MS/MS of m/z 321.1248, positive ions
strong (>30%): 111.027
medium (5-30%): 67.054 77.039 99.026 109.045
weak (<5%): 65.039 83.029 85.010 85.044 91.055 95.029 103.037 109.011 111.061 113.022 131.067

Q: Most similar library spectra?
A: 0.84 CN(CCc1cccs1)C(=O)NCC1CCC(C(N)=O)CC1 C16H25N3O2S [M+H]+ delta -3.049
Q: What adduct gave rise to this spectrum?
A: [M+H]+
Q: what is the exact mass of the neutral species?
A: 320.1170
Q: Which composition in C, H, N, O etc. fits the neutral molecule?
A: C14H19F3N2OS
Q: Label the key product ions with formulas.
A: 111.061 C7H8F+; 111.027 C6H7S+; 99.026 C5H7S+; 77.039 C6H5+; 67.054 C5H7+
Q: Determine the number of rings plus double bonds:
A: 5
Q: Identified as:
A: 3-[2-(thiophen-2-yl)ethyl]-1-[4-(trifluoromethyl)cyclohexyl]urea
Q: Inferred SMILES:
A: O=C(NCCc1cccs1)NC1CCC(C(F)(F)F)CC1
Q: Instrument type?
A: Bruker timsTOF Pro 2
Q: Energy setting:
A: 60 eV
Q: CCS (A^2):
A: 172.5
